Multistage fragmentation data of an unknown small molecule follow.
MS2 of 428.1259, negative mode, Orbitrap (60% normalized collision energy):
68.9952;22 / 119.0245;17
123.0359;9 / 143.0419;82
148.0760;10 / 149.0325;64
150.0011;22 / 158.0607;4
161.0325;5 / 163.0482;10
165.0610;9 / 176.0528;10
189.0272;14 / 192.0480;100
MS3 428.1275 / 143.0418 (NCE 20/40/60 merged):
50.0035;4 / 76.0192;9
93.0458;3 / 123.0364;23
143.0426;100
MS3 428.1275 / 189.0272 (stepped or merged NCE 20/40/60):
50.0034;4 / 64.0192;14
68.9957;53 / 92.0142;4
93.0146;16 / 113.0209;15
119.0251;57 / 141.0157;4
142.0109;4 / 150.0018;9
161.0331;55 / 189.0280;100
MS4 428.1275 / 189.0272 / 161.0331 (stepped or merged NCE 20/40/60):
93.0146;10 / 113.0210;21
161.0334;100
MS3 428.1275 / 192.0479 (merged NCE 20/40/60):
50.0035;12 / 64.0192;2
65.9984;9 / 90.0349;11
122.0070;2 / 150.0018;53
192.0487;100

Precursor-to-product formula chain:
C19H21F3N3O3S-, minus C13H16FNO3S gives C6H5F2N2-
adduct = [M-H]-
formula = C19H22F3N3O3S
smiles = CCOC(=O)c1c(NC(=O)Cn2nc(C(F)(F)F)cc2C)sc2c1CCC(C)C2
